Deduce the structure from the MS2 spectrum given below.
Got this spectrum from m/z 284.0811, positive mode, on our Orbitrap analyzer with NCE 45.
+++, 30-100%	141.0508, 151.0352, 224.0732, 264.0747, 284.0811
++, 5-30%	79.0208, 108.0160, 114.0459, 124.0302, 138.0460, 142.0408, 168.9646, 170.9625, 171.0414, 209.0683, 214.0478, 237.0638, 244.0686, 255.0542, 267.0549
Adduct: [M+H-H2O]+
Neutral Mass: 301.0838
Precursor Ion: C13H10F4N3+
Fragments: 264.0747 C13H9F3N3+, 151.0352 C9H5F2+, 141.0508 C8H7F2+
Neutral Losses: FH (hydrogen fluoride) to 264.0747
Formula: C13H11F4N3O
Rdbe: 8
Groups: alcohol; benzene ring; pyrimidine; trifluoromethyl; aryl fluoride
Smiles: OC(CNc1ncc(F)cn1)c1ccc(C(F)(F)F)cc1
